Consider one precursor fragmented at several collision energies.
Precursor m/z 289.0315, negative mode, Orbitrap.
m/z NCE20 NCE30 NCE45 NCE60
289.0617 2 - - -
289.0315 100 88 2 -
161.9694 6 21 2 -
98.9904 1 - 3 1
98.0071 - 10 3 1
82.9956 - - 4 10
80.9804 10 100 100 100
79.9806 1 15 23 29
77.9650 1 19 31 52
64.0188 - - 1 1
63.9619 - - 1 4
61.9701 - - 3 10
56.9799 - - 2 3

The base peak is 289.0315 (C10H13N2O4S2-) when the collision energy is low and 80.9804 (C4HS-) when it is high.
Precursor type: [M-H]-. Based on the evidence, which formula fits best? C10H14N2O4S2. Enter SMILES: CC1(NC(=O)c2csc(S(N)(=O)=O)c2)CCOC1.
